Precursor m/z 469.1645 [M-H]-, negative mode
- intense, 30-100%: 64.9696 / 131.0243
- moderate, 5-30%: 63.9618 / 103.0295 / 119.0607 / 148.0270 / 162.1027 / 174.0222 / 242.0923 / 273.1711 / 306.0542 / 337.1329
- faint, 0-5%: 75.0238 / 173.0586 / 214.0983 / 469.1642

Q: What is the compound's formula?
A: C22H26N6O4S
Q: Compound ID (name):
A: 1-(1-{[5-(1H-PYRAZOL-5-YL)FURAN-2-YL]SULFONYL}PIPERIDINE-4-CARBONYL)-4-(PYRIDIN-2-YL)PIPERAZINE
Q: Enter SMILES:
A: O=C(C1CCN(S(=O)(=O)c2ccc(-c3ccn[nH]3)o2)CC1)N1CCN(c2ccccn2)CC1
Q: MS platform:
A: Orbitrap ID-X
Q: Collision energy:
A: NCE 45%
